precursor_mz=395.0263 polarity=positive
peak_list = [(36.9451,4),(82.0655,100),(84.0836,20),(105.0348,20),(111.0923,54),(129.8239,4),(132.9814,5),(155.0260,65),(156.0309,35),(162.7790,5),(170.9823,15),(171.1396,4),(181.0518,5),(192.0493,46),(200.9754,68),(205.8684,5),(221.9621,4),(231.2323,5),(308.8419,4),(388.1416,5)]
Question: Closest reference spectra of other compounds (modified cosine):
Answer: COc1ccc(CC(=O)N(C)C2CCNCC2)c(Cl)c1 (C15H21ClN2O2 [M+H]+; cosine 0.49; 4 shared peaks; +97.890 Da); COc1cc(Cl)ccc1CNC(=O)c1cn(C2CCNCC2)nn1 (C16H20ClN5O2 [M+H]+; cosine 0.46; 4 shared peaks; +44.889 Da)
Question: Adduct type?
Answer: [M+Na]+
Question: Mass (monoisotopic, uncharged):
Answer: 372.0369
Question: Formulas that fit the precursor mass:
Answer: C15H17ClN2O3S2 (+0.4 ppm), C12H15ClF2N2O5S (+3.4 ppm), C21H12N2OS2 (-5.4 ppm); 203 CHNOPSFCl formulas within 10 ppm
Question: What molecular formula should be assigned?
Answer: C15H17ClN2O3S2
Question: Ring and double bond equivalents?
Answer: 8
Question: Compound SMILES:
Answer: Cc1sc2ccc(Cl)cc2c1S(=O)(=O)NC1CCCCNC1=O
Question: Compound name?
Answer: 5-chloro-2-methyl-N-(2-oxoazepan-3-yl)-1-benzothiophene-3-sulfonamide
Question: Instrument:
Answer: Bruker timsTOF Pro 2
Question: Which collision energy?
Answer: 40 eV
Question: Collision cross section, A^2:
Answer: 188.7
